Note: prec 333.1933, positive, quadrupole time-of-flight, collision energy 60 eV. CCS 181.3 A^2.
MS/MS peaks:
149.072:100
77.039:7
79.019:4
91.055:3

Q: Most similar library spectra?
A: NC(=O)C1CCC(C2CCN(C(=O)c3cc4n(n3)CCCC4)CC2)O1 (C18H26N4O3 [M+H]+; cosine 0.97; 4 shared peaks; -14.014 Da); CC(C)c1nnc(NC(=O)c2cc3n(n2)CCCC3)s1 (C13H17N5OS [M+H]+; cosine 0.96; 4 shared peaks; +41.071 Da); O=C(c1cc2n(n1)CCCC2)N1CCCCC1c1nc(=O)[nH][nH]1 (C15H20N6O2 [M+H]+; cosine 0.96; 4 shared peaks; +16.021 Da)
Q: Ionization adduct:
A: [M+H]+
Q: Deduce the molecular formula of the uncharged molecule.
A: C17H24N4O3
Q: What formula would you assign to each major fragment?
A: 149.072 C8H9N2O+; 91.055 C7H7+; 79.019 C5H3O+; 77.039 C6H5+
Q: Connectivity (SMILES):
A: CNC(=O)C12CCOCC1CN(C(=O)c1cc3n(n1)CCCC3)C2
